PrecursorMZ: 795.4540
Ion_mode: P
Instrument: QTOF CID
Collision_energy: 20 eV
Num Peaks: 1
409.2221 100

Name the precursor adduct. [2M+Na]+
Monoisotopic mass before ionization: 386.2318
Identify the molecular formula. C21H30N4O3
Main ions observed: 409.2221 C21H30N4NaO3+
Equivalents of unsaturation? 9
